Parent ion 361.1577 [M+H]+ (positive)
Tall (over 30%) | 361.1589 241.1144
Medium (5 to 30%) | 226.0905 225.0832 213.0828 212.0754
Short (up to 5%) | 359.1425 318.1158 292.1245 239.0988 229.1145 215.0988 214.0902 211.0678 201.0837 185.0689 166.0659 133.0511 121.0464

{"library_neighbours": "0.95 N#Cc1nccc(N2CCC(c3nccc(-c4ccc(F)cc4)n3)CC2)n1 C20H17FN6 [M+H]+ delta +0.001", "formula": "C20H17FN6", "fragments": "241.1144 C15H14FN2+; 225.0832 C14H10FN2+; 212.0754 C13H9FN2+", "rdbe": "15", "smiles": "N#Cc1nccc(N2CCC(c3nccc(-c4cccc(F)c4)n3)CC2)n1", "instrument": "Bruker timsTOF Pro 2", "collision_energy": "20/40/60 eV combined", "ccs": "183.9"}
